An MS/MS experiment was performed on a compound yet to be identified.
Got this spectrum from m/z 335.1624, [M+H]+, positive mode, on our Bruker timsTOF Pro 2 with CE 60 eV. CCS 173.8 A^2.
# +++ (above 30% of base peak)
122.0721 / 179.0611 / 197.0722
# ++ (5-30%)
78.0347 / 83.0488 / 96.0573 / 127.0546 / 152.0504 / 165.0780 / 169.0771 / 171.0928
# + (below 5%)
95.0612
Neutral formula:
C18H18N6O
Does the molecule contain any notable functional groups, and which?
urea; benzene ring; pyridine
Any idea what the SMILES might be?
O=C(Nc1ccccc1-c1ccncc1)NC1CCc2ncnn2C1
